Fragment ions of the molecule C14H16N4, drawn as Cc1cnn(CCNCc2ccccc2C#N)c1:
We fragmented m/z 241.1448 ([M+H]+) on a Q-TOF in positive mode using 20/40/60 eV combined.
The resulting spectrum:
89.0388 / 25% C7H5+; 109.0765 / 12% C6H9N2+; 115.0547 / 2% C9H7+
116.0500 / 90% C8H6N+; 118.0632 / 3%; 130.0657 / 5% C9H8N+
131.0700 / 5%; 132.0780 / 4%; 133.0770 / 2% C8H9N2+
158.0842 / 3% C10H10N2+; 159.0922 / 100% C10H11N2+; 241.1454 / 54% C14H17N4+
Collision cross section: 153.5
